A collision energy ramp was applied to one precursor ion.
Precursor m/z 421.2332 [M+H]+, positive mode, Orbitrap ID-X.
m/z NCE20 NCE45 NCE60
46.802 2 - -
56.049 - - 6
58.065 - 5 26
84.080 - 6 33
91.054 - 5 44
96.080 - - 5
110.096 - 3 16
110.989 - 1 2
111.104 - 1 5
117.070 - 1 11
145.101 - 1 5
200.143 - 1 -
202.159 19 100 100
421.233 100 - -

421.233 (C23H29N6O2+) rules the low-energy spectrum, and 202.159 (C14H20N+) rules the high-energy one.
1. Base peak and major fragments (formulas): 202.159 C14H20N+, 117.070 C9H9+, 110.096 C7H12N+, 91.054 C7H7+, 84.080 C5H10N+, 58.065 C3H8N+
2. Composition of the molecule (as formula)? C23H28N6O2
3. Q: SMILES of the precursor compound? Cc1cn2c3c(=O)[nH]c(=O)n(C)c3nc2n1CCN1CCC(Cc2ccccc2)CC1
